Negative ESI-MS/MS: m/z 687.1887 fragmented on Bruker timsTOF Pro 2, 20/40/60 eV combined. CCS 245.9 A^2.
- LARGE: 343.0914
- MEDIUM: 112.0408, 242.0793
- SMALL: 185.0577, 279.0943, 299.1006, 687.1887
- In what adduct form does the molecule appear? [2M-H]-
- Formula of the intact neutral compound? C15H15F3N2O4
- Candidate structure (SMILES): C1C(=O)N(C)C(c2ccc(C(F)(F)F)cc2)C1C(=O)NCC(=O)O
